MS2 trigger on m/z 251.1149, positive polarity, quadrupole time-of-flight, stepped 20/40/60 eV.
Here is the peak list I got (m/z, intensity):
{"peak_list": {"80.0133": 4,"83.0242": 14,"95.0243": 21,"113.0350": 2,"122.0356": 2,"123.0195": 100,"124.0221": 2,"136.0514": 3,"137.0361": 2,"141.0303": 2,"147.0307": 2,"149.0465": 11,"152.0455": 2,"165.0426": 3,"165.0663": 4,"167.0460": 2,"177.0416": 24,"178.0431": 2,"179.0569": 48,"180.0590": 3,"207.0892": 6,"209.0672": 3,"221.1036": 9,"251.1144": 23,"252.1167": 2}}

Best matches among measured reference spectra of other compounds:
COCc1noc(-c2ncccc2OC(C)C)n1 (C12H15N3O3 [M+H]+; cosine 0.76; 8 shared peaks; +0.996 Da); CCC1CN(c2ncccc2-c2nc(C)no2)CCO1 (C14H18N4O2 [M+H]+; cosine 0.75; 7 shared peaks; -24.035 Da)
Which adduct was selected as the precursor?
[M+H]+
Mass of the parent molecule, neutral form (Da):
250.1066
Give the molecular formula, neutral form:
C11H14N4O3
Determine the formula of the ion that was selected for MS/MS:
C11H15N4O3+
Exercise: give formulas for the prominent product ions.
179.0569 C7H7N4O2+; 177.0416 C7H5N4O2+; 95.0243 C4H3N2O+
Structure, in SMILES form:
CCCn1nc(-c2nc(COC)no2)ccc1=O
Name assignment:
6-[3-(methoxymethyl)-1,2,4-oxadiazol-5-yl]-2-propyl-2,3-dihydropyridazin-3-one
